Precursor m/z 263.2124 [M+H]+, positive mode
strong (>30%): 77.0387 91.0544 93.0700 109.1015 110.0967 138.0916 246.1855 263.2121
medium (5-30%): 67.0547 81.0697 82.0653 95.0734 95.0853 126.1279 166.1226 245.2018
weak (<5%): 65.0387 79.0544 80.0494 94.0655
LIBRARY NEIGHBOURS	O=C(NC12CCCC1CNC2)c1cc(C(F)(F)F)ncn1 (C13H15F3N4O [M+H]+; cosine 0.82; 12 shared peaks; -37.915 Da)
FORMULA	C16H26N2O
FRAGMENTS	246.1855 C16H24NO+, 110.0967 C7H12N+, 77.0387 C6H5+
SMILES	NC1(C(=O)NC2CC3CCCCC32)CC2(CCC2)C1
INSTRUMENT	Bruker timsTOF Pro 2
COLLISION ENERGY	20/40/60 eV combined
CCS	170.1
